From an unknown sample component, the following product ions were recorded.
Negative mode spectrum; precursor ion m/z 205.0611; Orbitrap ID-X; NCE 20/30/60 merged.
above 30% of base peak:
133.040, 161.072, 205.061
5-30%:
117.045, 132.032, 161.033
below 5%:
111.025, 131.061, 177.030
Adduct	[M-H]-
Neutral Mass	206.0691
Neutral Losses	CO2 (carbon dioxide) to 161.072
Formula	C10H10N2O3
Groups	carboxylic acid; benzene ring; imidazole
Smiles	CCn1c(=O)[nH]c2ccc(C(=O)O)cc21
